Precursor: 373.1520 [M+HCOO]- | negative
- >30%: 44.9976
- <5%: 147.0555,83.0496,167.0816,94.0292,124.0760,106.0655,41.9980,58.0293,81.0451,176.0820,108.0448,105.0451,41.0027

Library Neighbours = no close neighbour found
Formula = C17H20N4O3
Fragments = 83.0496 C5H7O-
Diagnostic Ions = 41.9980 = cyanate
Groups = amide, furan, pyrazole
Smiles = Cc1noc(C)c1CCC(=O)NCc1ccc(-c2ccnn2C)o1
Instrument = Orbitrap ID-X
Collision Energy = NCE 60
